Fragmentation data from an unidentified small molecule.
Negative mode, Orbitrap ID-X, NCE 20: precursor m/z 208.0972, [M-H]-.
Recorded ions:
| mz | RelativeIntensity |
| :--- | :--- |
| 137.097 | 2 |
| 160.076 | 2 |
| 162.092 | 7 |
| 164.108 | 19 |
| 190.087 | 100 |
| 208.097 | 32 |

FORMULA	C11H15NO3
SMILES	O=C(O)C1CC=CCC1C(=O)NC1CC1
